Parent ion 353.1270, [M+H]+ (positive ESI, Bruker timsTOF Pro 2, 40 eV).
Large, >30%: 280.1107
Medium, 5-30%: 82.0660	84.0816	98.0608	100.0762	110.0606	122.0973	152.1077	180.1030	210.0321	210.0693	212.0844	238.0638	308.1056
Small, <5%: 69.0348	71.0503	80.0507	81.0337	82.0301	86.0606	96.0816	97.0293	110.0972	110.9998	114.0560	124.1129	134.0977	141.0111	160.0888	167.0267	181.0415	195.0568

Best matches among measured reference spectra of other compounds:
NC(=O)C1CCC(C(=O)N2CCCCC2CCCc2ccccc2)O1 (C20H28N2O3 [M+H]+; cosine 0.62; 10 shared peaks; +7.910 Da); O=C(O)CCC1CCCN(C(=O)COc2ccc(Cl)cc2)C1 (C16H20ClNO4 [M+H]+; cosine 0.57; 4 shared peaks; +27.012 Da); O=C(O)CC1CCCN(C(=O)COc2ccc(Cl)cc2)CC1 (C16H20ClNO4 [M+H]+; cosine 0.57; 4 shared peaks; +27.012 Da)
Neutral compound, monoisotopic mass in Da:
352.1190
Deduce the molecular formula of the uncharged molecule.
C17H21ClN2O4
What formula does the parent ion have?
C17H22ClN2O4+
Contained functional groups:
amide, benzene ring, piperidine, aryl chloride
What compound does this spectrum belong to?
rac-(2R,5S)-5-[4-(2-chlorophenoxy)piperidine-1-carbonyl]oxolane-2-carboxamide
Structure, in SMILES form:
O=C(N)C1CCC(C(=O)N2CCC(Oc3ccccc3Cl)CC2)O1
